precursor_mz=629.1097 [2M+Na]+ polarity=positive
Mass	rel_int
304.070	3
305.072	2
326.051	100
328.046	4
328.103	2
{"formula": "C12H17NO4S2", "instrument": "Bruker timsTOF Pro 2", "collision_energy": "20/40/60 eV combined", "ccs": "231.8"}
